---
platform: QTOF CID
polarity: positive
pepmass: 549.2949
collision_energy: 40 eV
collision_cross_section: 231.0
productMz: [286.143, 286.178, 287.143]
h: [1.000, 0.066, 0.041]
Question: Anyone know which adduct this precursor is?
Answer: [2M+Na]+
Question: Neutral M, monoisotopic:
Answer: 263.1521
Question: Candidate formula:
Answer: C15H21NO3
